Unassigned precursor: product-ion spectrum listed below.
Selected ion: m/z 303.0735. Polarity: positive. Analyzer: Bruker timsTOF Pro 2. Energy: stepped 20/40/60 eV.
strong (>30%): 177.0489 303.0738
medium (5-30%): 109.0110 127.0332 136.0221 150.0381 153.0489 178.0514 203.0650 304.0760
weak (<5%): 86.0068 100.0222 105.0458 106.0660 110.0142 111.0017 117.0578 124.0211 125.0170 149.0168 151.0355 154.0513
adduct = [M+H]+
neutral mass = 302.0660
precursor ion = C14H15N4S2+
fragments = 203.0650 C11H11N2S+; 177.0489 C9H9N2S+; 153.0489 C7H9N2S+; 136.0221 C7H6NS+; 127.0332 C5H7N2S+
formula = C14H14N4S2
rdbe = 10
groups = aniline nitrogen; benzene ring; piperazine; thiazole
name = 2-[4-(1,3-thiazol-2-yl)piperazin-1-yl]-1,3-benzothiazole
smiles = c1ccc2sc(N3CCN(c4nccs4)CC3)nc2c1
